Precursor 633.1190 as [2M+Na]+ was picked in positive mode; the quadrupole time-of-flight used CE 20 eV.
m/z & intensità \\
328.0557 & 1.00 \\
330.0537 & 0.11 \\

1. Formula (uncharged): C14H15N3OS2
2. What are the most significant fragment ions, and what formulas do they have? 328.0557 C14H15N3NaOS2+
